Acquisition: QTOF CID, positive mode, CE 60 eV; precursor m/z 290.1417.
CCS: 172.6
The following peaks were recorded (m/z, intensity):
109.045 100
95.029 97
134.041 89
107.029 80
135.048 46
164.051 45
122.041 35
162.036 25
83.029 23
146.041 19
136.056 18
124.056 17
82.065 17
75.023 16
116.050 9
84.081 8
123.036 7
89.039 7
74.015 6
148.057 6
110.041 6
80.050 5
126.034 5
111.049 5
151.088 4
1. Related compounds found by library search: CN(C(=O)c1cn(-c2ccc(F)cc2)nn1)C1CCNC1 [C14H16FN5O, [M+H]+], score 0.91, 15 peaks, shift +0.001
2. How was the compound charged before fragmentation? [M+H]+
3. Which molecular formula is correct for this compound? C14H16FN5O
4. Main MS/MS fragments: 109.045 C7H6F+; 95.029 C6H4F+; 82.065 C5H8N+
5. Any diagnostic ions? 109.045 = fluorobenzyl
6. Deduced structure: NCC1CCN(C(=O)c2cn(-c3ccc(F)cc3)nn2)C1
